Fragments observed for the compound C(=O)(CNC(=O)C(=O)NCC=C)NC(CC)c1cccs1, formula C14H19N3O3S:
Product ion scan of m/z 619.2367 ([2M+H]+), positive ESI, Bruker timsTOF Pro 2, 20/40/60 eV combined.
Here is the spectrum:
[
97.0113   16% [C5H5S+]
125.0427   100% [C7H9S+]
127.0377   7%
141.0671   4% [C6H9N2O2+]
169.0624   5% [C7H9N2O3+]
186.0875   20% [C7H12N3O3+]
310.1218   10% [C14H20N3O3S+]
]
CCS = 239.8
